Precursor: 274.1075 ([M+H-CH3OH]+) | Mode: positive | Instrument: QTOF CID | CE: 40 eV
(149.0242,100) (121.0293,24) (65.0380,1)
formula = C16H19NO5
precursor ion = C15H16NO4+
fragments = 149.0242 C8H5O3+, 121.0293 C7H5O2+
smiles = COC(=O)C1(NC(=O)c2ccc3c(c2)OCO3)CCCCC1
name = methyl 1-(1,3-dioxaindane-5-amido)cyclohexane-1-carboxylate
